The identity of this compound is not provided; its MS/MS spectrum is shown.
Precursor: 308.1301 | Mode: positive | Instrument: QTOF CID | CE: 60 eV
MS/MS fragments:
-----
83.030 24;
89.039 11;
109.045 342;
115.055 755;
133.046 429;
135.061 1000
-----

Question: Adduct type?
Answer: [M+H]+
Question: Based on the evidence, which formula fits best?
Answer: C16H18FNO4
Question: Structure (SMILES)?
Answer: CC1CN(C(=O)C2CCc3cc(F)ccc32)CC(C(=O)O)O1
